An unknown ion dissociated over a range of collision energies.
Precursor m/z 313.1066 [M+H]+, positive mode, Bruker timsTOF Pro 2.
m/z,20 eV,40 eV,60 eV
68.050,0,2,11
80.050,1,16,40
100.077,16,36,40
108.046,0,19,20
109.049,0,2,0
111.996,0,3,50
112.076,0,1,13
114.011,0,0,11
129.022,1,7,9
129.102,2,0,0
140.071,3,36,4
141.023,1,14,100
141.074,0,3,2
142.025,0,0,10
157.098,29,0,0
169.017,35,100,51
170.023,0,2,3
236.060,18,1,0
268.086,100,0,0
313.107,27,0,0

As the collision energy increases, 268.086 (C12H15ClN3O2+) gives way to 141.023 (C6H6ClN2+) as the dominant ion.
{"formula": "C13H17ClN4O3", "smiles": "COC1CC(C(N)=O)N(CC(=O)Nc2ccc(Cl)cn2)C1", "name": "(2S,4S)-1-{[(5-chloropyridin-2-yl)carbamoyl]methyl}-4-methoxypyrrolidine-2-carboxamide"}
